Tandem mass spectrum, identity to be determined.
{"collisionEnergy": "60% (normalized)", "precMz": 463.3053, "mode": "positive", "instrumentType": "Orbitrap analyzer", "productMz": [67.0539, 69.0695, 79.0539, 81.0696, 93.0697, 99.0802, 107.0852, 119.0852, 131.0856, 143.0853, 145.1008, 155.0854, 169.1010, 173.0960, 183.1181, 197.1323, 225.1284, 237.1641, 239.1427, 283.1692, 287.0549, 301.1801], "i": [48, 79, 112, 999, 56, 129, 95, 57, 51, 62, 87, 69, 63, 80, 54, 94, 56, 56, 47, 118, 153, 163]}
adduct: [M+H-H2O]+
formula: C27H44O7
name: 20-HYDROXYECDYSONE
smiles: C1CC2C(=CC(=O)C3CC(O)C(O)CC32C)C2(O)CCC(C(C)(O)C(O)CCC(C)(C)O)C12C
